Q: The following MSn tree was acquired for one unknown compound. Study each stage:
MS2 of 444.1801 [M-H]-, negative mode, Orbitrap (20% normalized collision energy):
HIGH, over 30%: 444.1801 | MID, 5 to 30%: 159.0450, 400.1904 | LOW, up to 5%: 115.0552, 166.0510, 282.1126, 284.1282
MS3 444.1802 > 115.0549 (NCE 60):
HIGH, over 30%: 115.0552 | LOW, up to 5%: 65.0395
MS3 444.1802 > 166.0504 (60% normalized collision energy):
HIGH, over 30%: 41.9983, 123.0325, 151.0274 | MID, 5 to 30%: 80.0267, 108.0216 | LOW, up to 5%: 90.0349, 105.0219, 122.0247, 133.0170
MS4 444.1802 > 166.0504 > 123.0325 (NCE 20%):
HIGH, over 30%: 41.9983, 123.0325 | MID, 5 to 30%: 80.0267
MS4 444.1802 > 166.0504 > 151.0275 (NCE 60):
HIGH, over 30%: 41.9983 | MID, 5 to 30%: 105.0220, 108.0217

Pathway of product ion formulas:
C27H26NO5- -(C18H19NO5)-> C9H7-
C27H26NO5- -(C19H18O2)-> C8H8NO3- -(C2H3O)-> C6H5NO2-
C27H26NO5- -(C19H18O2)-> C8H8NO3- -(CH3)-> C7H5NO3-
{"formula": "C27H27NO5", "smiles": "C1c2ccccc2CC1(NC(=O)c1ccc(OC)c(OCCc2cccc(C)c2)c1)C(=O)O"}
